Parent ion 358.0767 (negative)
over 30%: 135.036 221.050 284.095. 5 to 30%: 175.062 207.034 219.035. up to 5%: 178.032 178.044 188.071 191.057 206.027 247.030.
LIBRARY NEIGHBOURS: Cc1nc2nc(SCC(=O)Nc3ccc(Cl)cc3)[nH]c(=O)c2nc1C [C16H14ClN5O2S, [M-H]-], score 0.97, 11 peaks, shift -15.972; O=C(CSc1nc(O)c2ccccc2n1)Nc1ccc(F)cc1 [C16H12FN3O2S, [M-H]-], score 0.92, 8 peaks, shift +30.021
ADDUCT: [M-H]-
CANDIDATE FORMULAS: C10H19ClFN5O4S (+2.6 ppm), C16H14FN5O2S (-3.5 ppm), C13H15ClF5N3O (+4.4 ppm), C12H22ClNO7S (+9.5 ppm), C16H23ClNO2PS (-10.0 ppm); 108 CHNOPSFCl formulas within 10 ppm
FORMULA: C16H14FN5O2S
FRAGMENTS: 221.050 C9H9N4OS-, 219.035 C9H7N4OS-, 207.034 C8H7N4OS-
GROUPS: amide, thioether, benzene ring, pyrimidine, aryl fluoride
SMILES: Cc1nc2nc(SCC(=O)Nc3ccc(F)cc3)[nH]c(=O)c2nc1C
INSTRUMENT: Bruker timsTOF Pro 2
COLLISION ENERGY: 40 eV
CCS: 183.6
